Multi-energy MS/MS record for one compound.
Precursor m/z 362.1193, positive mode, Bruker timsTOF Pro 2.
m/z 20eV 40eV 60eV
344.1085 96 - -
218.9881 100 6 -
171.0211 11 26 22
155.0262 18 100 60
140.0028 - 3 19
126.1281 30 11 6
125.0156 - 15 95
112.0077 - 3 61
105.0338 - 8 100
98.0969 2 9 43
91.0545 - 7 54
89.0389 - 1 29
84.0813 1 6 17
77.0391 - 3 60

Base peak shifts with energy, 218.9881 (C8H8ClO3S+) first, then 105.0338 (C7H5O+) at the top of the ramp.
{"adduct": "[M+H]+", "formula": "C16H24ClNO4S", "smiles": "COc1cc(C)c(S(=O)(=O)N2CCC(C)CC2C(C)O)cc1Cl"}
